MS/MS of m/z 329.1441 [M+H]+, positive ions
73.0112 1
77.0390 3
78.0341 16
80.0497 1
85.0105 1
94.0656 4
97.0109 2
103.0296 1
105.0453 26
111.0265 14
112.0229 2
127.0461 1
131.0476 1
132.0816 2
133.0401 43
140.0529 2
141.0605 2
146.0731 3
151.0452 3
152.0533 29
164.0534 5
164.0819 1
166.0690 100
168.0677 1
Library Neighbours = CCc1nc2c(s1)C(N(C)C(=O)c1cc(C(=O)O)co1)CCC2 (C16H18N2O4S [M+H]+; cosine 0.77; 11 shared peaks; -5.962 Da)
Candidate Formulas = C14H27ClFO3P (-0.7 ppm), C13H23ClF2N2O3 (+0.9 ppm), C17H26ClO2P (+2.8 ppm), C17H20N4OS (+3.2 ppm); 48 CHNOPSFCl formulas within 10 ppm
Formula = C17H20N4OS
Fragments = 166.0690 C9H12NS+; 164.0534 C9H10NS+; 152.0533 C8H10NS+; 133.0401 C7H5N2O+; 111.0265 C6H7S+; 105.0453 C6H5N2+; 94.0656 C6H8N+; 78.0341 C5H4N+
Rdbe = 10
Smiles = CCc1nc2c(s1)C(N(C)C(=O)c1cc(C#N)cn1C)CCC2
Instrument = Bruker timsTOF Pro 2
Collision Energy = 60 eV
Ccs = 186.0
